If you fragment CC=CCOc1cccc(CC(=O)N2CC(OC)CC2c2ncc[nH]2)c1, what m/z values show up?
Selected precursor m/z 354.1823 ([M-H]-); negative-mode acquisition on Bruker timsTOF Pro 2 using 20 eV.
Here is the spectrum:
mz,intensity
134.072,13
166.098,100
187.076,5
268.110,3
300.136,5
322.156,8
354.183,22
Ion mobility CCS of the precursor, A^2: 186.4
